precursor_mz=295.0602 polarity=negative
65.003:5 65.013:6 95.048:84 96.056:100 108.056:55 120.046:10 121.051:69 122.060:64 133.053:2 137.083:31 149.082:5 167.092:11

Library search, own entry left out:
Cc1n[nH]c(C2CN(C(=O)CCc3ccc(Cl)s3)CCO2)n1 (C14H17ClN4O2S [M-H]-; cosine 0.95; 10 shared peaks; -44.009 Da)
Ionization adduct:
[M-H]-
Candidate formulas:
C12H13ClN4O3 (-0.5 ppm), C7H14Cl2N8O (+2.4 ppm), C6H16F3N4O2PS (-3.0 ppm), C13H8F4N4 (-3.5 ppm), C15H11F3O3 (+4.9 ppm); 57 CHNOPSFCl formulas within 10 ppm
Deduce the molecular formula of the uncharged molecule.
C12H13ClN4O3
Major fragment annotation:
137.083 C6H9N4-; 122.060 C7H8NO-; 121.051 C5H5N4-; 108.056 C5H6N3-; 96.056 C4H6N3-
Which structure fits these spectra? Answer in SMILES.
Cc1n[nH]c(C2CN(C(=O)c3ccc(Cl)o3)CCO2)n1
Instrument:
Bruker timsTOF Pro 2
Which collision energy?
60 eV
Collision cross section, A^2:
166.6
